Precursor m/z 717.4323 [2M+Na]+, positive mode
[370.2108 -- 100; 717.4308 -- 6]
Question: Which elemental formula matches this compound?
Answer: C19H29N3O3
Question: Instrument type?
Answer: Bruker timsTOF Pro 2
Question: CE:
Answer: 20 eV
Question: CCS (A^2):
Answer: 273.6
